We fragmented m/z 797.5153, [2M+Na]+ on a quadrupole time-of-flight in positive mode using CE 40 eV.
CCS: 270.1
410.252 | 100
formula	C21H33N5O2
fragments	410.252 C21H33N5NaO2+
